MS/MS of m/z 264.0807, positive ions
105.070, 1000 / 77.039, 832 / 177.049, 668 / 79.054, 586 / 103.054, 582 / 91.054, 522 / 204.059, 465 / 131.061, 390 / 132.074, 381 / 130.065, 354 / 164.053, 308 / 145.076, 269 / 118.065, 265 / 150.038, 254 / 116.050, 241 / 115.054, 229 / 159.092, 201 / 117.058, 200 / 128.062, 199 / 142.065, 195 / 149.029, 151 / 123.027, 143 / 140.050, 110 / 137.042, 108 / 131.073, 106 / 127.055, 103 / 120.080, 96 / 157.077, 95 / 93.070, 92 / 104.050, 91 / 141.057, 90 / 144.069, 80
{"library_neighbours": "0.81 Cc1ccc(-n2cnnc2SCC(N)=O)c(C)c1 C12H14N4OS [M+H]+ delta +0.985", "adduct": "[M+H]+", "candidate_formulas": "C6H12F3N3O5 (+2.0 ppm), C12H13N3O2S (+2.2 ppm), C11H15ClFNO3 (+3.7 ppm), C9H11F6NO (-4.0 ppm), C11H18ClNO2S (-4.8 ppm); 29 CHNOPSFCl formulas within 10 ppm", "formula": "C12H13N3O2S", "precursor_ion": "C12H14N3O2S+", "diagnostic_ions": "77.039 = phenyl", "smiles": "Cc1ccc(-n2cnnc2SCC(=O)O)cc1C", "instrument": "Bruker timsTOF Pro 2", "collision_energy": "60 eV", "ccs": "158.3"}
